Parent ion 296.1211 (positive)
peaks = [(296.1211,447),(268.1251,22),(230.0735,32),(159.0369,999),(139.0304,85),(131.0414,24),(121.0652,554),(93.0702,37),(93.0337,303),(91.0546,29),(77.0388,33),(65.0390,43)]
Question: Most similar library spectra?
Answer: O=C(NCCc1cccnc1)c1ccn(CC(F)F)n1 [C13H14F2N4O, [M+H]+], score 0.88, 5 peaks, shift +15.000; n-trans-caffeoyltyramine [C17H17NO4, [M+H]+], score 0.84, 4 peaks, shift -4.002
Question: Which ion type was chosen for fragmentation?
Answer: [M+H-CH3OH]+
Question: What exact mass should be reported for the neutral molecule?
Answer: 327.1394
Question: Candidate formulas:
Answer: C10H17N9O4 (-1.0 ppm), C15H19F2N3O3 (+1.8 ppm), C10H19F6N3O2 (+5.8 ppm), C12H23F2N3O3S (-8.5 ppm), C10H17F4N7O (-9.3 ppm); 40 CHNOPSFCl formulas within 10 ppm
Question: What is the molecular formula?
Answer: C15H19F2N3O3
Question: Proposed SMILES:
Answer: COC(=O)C1C2CCC(C2)C1NC(=O)c1cnn(C)c1C(F)F
Question: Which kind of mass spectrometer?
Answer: Bruker timsTOF Pro 2
Question: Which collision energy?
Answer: 20/40/60 eV combined
Question: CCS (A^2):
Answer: 160.5
